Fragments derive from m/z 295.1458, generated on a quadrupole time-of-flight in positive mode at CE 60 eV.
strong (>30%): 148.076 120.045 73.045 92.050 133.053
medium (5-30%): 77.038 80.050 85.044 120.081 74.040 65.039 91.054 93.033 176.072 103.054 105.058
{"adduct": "[M+H]+", "fragments": "148.076 C9H10NO+; 133.053 C8H7NO+; 120.045 C7H6NO+; 92.050 C6H6N+; 85.044 C5H6F+; 80.050 C5H6N+; 77.038 C6H5+; 73.045 C4H6F+", "formula": "C15H19FN2O3", "groups": "amide, alcohol, aniline nitrogen, benzene ring, pyrrolidine", "smiles": "c1cc(C(=O)N2CCC(F)(CO)C2)cc2c1OCCN2C"}
